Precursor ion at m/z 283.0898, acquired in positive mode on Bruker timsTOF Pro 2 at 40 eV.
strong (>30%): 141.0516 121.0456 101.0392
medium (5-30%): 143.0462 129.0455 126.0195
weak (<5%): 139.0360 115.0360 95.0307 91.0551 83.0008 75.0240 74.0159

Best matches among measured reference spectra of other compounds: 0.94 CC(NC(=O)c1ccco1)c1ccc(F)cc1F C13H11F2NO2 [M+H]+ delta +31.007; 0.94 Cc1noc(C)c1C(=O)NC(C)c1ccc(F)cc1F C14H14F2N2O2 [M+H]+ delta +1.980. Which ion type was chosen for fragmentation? [M+H]+. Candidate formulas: C8H16ClFN6S (-1.6 ppm), C8H18N4O3S2 (+1.7 ppm), C11H17F2O4P (-2.6 ppm), C13H12F2N2O3 (+3.3 ppm); 36 CHNOPSFCl formulas within 10 ppm. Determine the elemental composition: C13H12F2N2O3. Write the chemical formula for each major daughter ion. 143.0462 C5H7N2O3+; 141.0516 C8H7F2+; 126.0195 C5H4NO3+. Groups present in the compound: amide, methoxy, benzene ring, aryl fluoride. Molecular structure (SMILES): COc1cc(C(=O)NC(C)c2c(F)cccc2F)on1. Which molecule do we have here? N-[1-(2,6-difluorophenyl)ethyl]-3-methoxy-1,2-oxazole-5-carboxamide.
